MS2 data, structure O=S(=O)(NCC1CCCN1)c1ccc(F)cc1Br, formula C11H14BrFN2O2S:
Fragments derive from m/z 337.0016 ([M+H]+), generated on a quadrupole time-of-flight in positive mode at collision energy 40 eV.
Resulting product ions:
70.0656	3	C4H8N+
82.0654	14	C5H8N+
83.0729	3	C5H9N+
84.0815	100	C5H10N+
172.9419	8
236.9008	21
CCS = 163.7
